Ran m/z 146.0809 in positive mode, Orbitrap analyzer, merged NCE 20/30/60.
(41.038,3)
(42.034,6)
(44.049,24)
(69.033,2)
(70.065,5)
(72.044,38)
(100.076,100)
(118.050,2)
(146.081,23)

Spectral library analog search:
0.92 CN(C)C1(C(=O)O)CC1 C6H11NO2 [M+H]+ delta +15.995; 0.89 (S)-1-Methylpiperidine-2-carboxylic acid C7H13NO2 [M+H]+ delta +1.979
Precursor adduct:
[M+H]+
Candidate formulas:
C6H11NO3 (-1.9 ppm)
Deduce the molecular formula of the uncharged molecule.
C6H11NO3
Formula, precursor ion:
C6H12NO3+
Interpreted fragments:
100.076 C5H10NO+, 72.044 C3H6NO+, 44.049 C2H6N+
Structure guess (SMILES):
CNC1(C(=O)O)CCOC1
